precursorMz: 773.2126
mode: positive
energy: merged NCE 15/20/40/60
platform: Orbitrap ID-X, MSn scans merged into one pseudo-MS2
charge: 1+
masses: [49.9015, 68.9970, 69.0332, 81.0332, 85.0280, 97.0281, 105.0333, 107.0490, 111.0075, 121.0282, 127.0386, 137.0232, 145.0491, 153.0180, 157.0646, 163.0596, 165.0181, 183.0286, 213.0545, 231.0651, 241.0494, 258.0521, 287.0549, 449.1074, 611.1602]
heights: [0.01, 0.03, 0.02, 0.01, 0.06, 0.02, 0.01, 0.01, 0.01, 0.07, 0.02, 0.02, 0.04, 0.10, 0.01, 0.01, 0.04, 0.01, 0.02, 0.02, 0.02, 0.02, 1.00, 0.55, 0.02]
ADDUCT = [M+H]+
FORMULA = C33H40O21
PRECURSOR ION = C33H41O21+
FRAGMENTS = 449.1074 C21H21O11+, 287.0549 C15H11O6+, 153.0180 C7H5O4+, 145.0491 C6H9O4+, 85.0280 C4H5O2+
CLASS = Phenylpropanoids and polyketides > Flavonoids
GROUPS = phenol, alcohol, glycoside, benzene ring
SMILES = O=c1c(OC2OC(CO)C(O)C(O)C2OC2OC(CO)C(O)C(O)C2O)c(-c2ccc(O)cc2)oc2cc(OC3OC(CO)C(O)C(O)C3O)cc(O)c12
NAME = Kaempferol 3-sophoroside-7-glucoside
REPORTED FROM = Equisetum ramosissimum, Crocus sativus and others
